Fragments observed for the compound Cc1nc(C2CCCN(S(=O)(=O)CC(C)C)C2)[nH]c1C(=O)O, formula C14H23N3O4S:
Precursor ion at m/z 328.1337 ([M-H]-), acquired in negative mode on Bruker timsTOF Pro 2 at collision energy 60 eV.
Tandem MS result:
| m/z | rel. int. | ion |
|---|---|---|
| 95.0624 | 56 | C5H7N2- |
| 107.0620 | 214 | C6H7N2- |
| 120.0690 | 37 | C7H8N2- |
| 121.0766 | 22 | C7H9N2- |
| 133.0762 | 44 | C8H9N2- |
| 134.0717 | 32 | C7H8N3- |
| 135.0930 | 21 | C8H11N2- |
| 162.1038 | 369 | C9H12N3- |
| 164.1197 | 999 | C9H14N3- |
Ion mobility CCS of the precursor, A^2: 171.0
